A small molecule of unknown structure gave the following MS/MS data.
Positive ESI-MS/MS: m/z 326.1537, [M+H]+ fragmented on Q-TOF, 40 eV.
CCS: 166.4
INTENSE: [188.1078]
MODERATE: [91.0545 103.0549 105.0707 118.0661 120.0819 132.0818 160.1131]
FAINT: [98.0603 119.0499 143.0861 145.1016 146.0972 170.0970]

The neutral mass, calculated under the [M+H]+ assumption, is 326.1537 - 1.0073 = 325.1464 Da.
Taking C15H23N3O3S from the 37 candidates at 10 ppm (+1.3 ppm error, RDBE 6).
Explaining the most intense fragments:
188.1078 C12H14NO+, loss of C3H10N2O2S
160.1131 C11H14N+, loss of C4H10N2O3S
145.1016 C11H13+, loss of C4H11N3O3S
132.0818 C9H10N+, loss of C6H14N2O3S
120.0819 C8H10N+, loss of C7H14N2O3S
118.0661 C8H8N+, loss of C7H16N2O3S
105.0707 C8H9+, loss of C7H15N3O3S
103.0549 C8H7+, loss of C7H17N3O3S
91.0545 C7H7+, loss of C8H17N3O3S; benzyl/tropylium
Product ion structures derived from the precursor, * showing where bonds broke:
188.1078 *Cc1ccc(CN2CCCC2=O)cc1
120.0819 *Cc1ccc(CN*)cc1
118.0661 *Cc1ccc(CN*)cc1
105.0707 *Cc1ccc(C*)cc1
These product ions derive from CCN(C)S(=O)(=O)NCc1ccc(CN2CCCC2=O)cc1, molecular formula C15H23N3O3S.
